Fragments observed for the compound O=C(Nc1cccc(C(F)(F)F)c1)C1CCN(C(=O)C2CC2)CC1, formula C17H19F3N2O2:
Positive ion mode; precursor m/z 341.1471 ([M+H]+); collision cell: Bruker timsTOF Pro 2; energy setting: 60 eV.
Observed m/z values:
mass, RA, label
69.034, 28, C4H5O+
77.038, 9, C6H5+
82.065, 8, C5H8N+
84.081, 100, C5H10N+
93.057, 6, C6H7N+
94.065, 48, C6H8N+
112.076, 68, C6H10NO+
160.038, 8, C7H5F3N+
Ion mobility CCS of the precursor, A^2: 179.9
